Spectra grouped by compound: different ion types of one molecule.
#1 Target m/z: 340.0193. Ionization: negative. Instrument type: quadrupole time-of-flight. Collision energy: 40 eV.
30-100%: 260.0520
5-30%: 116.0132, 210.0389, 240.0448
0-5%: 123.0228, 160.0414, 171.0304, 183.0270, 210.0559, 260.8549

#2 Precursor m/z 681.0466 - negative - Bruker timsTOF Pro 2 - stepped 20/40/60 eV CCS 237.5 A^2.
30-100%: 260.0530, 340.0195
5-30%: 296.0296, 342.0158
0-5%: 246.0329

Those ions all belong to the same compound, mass 341.0266 from 340.0193 as [M-H]-; 341.0269 from 681.0466 as [2M-H]-.
Formula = C15H10ClF2NO4
Fragments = from the [M-H]- precursor, 260.0520 C14H8F2NO2-; 240.0448 C14H7FNO2-; 116.0132 C7H2NO-
Smiles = O=C(Nc1ccc(Cl)c(C(=O)O)c1)c1cccc(OC(F)F)c1
Name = 2-chloro-5-[3-(difluoromethoxy)benzamido]benzoic acid
